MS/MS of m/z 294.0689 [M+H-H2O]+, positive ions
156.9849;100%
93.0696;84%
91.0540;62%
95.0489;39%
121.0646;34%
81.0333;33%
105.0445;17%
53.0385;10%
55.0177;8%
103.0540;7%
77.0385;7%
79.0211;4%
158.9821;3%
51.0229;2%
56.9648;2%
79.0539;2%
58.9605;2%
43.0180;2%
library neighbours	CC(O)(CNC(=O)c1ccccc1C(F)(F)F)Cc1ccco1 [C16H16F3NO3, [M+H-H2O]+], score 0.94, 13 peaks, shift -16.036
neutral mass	311.0724
candidate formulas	C11H14ClN7S (+0.6 ppm), C15H15ClFNO3 (-0.8 ppm), C9H10FN9OS (+2.8 ppm), C9H15F5NO3P (+3.9 ppm), C11H16F2NO5P (-3.9 ppm); 30 CHNOPSFCl formulas within 5 ppm
formula	C15H15ClFNO3
diagnostic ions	77.0385 = phenyl
rdbe	8
smiles	CC(O)(CNC(=O)c1c(F)cccc1Cl)Cc1ccco1
instrument	Orbitrap ID-X
collision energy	NCE 60
